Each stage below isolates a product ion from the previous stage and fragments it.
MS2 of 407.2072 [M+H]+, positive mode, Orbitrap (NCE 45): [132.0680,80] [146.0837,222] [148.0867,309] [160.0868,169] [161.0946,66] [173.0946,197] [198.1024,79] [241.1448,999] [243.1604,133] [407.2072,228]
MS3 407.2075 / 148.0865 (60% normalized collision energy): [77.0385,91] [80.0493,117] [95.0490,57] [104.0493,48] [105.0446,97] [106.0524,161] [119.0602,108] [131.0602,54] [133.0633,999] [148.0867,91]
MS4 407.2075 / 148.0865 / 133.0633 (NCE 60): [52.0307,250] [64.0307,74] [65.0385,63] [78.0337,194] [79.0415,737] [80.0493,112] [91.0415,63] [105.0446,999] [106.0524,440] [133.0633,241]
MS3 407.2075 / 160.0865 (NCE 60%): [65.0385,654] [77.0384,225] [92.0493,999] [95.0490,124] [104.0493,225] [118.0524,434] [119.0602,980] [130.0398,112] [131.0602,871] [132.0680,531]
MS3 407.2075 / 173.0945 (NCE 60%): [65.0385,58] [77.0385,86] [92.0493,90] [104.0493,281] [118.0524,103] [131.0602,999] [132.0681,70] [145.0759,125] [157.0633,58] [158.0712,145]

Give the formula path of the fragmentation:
C23H27N4O3+, minus C15H17NO3 gives C8H10N3+, minus CH3 gives C7H7N3+
C23H27N4O3+, minus C14H17NO3 gives C9H10N3+
C23H27N4O3+, minus C13H16NO3 gives C10H11N3+
FORMULA: C23H26N4O3
SMILES: O(C)c1ccccc1OCC(=O)N1CC2CN(c3nc4ccccc4n3C)CC2C1
